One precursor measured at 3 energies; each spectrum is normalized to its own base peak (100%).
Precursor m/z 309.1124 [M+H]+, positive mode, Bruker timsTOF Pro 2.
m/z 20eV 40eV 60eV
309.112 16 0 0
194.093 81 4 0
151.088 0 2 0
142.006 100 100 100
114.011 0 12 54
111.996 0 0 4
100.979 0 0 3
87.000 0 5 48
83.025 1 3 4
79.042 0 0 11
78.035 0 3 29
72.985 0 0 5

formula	C14H17ClN4O2
smiles	Cc1noc(C2CCCN(C(=O)c3cc(Cl)cn3C)C2)n1
